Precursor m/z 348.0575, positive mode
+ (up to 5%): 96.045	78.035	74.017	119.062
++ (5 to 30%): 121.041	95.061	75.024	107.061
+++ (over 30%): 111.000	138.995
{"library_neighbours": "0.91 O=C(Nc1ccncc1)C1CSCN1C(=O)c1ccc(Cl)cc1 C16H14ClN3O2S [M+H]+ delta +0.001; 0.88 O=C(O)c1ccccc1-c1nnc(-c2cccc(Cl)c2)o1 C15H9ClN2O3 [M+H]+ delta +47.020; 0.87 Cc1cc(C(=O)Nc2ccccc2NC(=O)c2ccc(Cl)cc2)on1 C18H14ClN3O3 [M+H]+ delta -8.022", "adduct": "[M+H]+", "candidate_formulas": "C13H17NO6S2 (+1.4 ppm), C16H14ClN3O2S (+2.0 ppm), C11H12ClF2N7S (-8.4 ppm); 108 CHNOPSFCl formulas within 10 ppm", "formula": "C16H14ClN3O2S", "fragments": "138.995 C7H4ClO+, 111.000 C4H3N2S+, 107.061 C6H7N2+, 95.061 C5H7N2+, 78.035 C5H4N+, 75.024 C6H3+", "rdbe": "11", "smiles": "c1(NC(=O)C2CSCN2C(=O)c2ccc(Cl)cc2)cccnc1", "instrument": "Bruker timsTOF Pro 2", "collision_energy": "60 eV", "ccs": "186.5"}
